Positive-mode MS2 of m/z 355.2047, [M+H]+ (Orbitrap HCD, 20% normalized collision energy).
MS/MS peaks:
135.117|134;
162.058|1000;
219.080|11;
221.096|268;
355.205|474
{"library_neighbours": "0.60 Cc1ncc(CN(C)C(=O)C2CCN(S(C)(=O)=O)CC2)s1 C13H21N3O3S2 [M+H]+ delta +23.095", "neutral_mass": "354.1977", "formula": "C18H30N2O3S", "smiles": "CN(CC(=O)N(C)C1C2CC3CC(C2)CC1C3)C1CCS(=O)(=O)C1"}
